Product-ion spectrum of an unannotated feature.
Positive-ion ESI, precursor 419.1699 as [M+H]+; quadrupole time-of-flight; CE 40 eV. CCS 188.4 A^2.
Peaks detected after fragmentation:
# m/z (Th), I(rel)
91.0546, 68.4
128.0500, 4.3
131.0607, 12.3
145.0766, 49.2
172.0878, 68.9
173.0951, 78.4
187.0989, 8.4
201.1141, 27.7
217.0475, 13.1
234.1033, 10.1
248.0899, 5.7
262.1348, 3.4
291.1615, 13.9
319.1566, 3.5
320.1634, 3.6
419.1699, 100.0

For [M+H]+ the neutral molecule weighs 419.1699 - 1.0073 = 418.1626.
Of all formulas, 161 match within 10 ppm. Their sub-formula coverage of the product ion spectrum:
C16H19FN10O3 +0.1 ppm, 100%
C18H22F4N4O3 -0.4 ppm, 100%
C21H21F3N4O2 +2.3 ppm, 100%
Candidates C21H21F3N4O2 and C16H19FN10O3 share identical fragment coverage; final call C21H21F3N4O2 (+2.3 ppm, RDBE 12).
Assigned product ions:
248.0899 C11H13F3NO2+, loss of C10H9N3
217.0475 C10H8F3O2+, loss of C11H14N4
128.0500 C9H6N+, loss of C12H16F3N3O2
91.0546 C7H7+, loss of C14H15F3N4O2; benzyl/tropylium
Verdict: CC(c1ccc(-n2cncn2)cc1)N(C)C(=O)c1ccc(COCC(F)(F)F)cc1 (formula C21H21F3N4O2).
Stereo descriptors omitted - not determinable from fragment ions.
